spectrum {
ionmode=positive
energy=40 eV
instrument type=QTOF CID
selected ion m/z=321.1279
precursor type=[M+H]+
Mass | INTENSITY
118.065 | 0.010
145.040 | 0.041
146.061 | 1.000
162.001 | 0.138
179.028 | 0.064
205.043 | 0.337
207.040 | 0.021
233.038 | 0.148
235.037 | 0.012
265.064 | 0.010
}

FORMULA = C16H20N2O3S
SMILES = COC(=O)C(C)Sc1nc2ccccc2c(=O)n1CC(C)C
